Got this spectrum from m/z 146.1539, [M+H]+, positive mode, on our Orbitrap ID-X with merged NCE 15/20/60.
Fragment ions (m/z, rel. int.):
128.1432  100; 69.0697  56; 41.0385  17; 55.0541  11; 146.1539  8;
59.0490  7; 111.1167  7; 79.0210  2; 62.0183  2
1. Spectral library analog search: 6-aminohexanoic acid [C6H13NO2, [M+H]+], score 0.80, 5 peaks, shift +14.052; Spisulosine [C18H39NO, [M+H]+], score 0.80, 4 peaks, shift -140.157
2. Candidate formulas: C8H19NO (-0.3 ppm)
3. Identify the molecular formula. C8H19NO
4. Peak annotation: 128.1432 C8H18N+, 111.1167 C8H15+, 69.0697 C5H9+, 59.0490 C3H7O+, 55.0541 C4H7+, 41.0385 C3H5+
5. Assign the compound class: Organooxygen compounds / Alcohols and polyols
6. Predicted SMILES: CC(N)CCCC(C)(C)O
